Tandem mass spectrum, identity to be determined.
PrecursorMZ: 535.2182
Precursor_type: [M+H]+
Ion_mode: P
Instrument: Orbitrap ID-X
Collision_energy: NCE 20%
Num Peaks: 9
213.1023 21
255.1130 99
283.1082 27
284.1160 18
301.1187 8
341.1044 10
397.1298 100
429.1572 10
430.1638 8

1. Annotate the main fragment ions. 429.1572 C24H21N4O4+; 397.1298 C23H17N4O3+; 341.1044 C20H13N4O2+; 301.1187 C16H17N2O4+; 284.1160 C16H16N2O3+; 283.1082 C16H15N2O3+; 255.1130 C15H15N2O2+; 213.1023 C13H13N2O+
2. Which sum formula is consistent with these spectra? C28H30N4O7
3. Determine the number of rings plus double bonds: 16
4. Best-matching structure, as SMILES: COC(=O)C(CC1(OC(=O)C(C)C)c2ccccc2N2C(=O)C(C)(C)N(O)C21)n1cnc2ccccc2c1=O
